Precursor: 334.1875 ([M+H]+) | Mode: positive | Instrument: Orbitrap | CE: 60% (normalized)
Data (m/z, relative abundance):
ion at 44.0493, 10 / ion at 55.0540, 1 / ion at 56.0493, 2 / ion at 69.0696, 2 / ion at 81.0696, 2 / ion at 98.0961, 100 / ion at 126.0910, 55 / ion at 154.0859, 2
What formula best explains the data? C16H23N5O3. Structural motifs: amide, lactam, aniline nitrogen, pyrrolidine. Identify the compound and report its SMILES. O=C(CN1CCCCCC1=O)NC1CCN(c2ncc[nH]c2=O)C1.
